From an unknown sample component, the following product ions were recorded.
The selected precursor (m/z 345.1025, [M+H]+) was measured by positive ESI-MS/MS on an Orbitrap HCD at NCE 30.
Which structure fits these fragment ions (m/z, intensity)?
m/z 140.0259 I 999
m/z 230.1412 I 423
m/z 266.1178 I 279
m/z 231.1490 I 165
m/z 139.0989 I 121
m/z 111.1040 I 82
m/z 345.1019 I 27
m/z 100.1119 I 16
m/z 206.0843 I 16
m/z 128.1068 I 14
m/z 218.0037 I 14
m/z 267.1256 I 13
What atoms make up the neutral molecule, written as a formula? C15H21ClN2O3S. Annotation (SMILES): CC1CCN(C(=O)CN(c2ccccc2Cl)S(C)(=O)=O)CC1.
